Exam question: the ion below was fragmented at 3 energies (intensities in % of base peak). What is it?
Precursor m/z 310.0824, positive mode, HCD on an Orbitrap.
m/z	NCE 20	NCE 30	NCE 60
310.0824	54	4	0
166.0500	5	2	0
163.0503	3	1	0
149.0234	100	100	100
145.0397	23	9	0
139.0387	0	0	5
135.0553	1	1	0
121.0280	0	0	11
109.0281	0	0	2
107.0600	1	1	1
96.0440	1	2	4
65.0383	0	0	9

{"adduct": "[M+H]+", "formula": "C16H11N3O4", "name": "N-[3-(PYRIDIN-2-YL)-1,2-OXAZOL-5-YL]-2H-1,3-BENZODIOXOLE-5-CARBOXAMIDE", "smiles": "O=C(Nc1cc(-c2ccccn2)no1)c1ccc2c(c1)OCO2"}
